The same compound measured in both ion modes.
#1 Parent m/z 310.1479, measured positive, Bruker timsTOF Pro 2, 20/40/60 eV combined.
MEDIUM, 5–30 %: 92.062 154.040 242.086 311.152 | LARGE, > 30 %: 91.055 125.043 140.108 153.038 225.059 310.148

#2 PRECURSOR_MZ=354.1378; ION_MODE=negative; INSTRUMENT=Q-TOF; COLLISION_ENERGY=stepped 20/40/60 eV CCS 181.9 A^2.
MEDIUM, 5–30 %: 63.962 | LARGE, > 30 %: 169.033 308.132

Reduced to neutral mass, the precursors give 309.1406 from 310.1479 as [M+H]+; 309.1396 from 354.1378 as [M+HCOO]-.
Question: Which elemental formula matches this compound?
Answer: C16H23NO3S
Question: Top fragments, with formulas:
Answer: from the [M+HCOO]- precursor, 308.132 C16H22NO3S-; 169.033 C8H9O2S-; 63.962 O2S-
Question: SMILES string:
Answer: Cc1ccc(S(=O)(=O)CCC(=O)NC2CCCC2)c(C)c1
